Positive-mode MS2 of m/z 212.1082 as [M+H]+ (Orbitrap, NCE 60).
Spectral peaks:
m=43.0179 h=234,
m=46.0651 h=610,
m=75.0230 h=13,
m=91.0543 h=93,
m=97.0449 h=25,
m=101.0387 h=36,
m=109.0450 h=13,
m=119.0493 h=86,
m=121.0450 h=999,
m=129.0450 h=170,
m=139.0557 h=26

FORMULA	C11H14FNO2
SMILES	CN(C)C(C)(C(=O)O)c1ccc(F)cc1
